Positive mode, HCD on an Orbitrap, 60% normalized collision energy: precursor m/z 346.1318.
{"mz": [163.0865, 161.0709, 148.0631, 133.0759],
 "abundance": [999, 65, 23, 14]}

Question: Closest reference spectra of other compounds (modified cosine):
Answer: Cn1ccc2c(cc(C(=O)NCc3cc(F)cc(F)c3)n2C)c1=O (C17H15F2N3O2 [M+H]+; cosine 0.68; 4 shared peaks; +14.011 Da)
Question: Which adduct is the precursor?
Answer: [M+H]+
Question: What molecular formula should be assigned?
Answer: C18H20ClN3O2
Question: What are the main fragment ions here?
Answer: 163.0865 C9H11N2O+; 161.0709 C9H9N2O+
Question: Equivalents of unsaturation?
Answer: 10
Question: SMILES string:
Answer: Cn1nc2c(cc1=O)CC(NC(=O)CCc1cccc(Cl)c1)CC2
